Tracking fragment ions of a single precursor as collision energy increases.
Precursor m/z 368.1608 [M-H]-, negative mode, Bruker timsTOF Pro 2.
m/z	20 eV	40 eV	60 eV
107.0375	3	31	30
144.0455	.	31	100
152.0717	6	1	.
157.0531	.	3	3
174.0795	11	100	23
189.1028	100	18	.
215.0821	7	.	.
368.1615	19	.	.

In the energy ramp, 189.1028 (C11H13N2O-) starts as the base peak and 144.0455 (C9H6NO-) ends as it.
Identify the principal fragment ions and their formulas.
189.1028 C11H13N2O-, 144.0455 C9H6NO-, 107.0375 C6H5NO-
Molecular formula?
C20H23N3O4
Structure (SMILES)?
COCOc1ccc(NC(=O)NCCc2c[nH]c3ccc(OC)cc23)cc1
